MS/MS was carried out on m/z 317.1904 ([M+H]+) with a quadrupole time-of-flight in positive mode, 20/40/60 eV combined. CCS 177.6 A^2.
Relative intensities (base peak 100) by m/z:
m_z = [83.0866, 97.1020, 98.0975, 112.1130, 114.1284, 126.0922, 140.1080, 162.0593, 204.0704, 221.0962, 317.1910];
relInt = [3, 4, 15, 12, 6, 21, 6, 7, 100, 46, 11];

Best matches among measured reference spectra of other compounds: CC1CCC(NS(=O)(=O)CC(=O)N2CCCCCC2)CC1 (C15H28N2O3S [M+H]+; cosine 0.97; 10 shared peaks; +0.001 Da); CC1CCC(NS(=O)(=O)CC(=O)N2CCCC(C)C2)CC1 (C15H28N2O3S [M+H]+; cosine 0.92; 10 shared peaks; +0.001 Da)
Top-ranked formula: C15H28N2O3S
Structure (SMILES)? CC1CCC(NS(=O)(=O)CC(=O)N2CCC(C)CC2)CC1
